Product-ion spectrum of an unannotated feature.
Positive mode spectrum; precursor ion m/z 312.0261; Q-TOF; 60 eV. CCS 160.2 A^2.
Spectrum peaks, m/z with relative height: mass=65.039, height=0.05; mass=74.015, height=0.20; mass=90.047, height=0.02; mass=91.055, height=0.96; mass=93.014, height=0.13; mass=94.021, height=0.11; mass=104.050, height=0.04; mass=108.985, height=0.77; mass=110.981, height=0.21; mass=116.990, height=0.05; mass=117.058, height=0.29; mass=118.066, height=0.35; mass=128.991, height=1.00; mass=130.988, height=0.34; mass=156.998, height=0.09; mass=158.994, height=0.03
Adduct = [M+H-NH3]+
Neutral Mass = 328.0449
Precursor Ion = C14H12ClFNO2S+
Fragments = 128.991 C6H3ClF+, 118.066 C8H8N+, 117.058 C8H7N+
Formula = C14H14ClFN2O2S
Smiles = NC(CNS(=O)(=O)c1cc(F)ccc1Cl)c1ccccc1
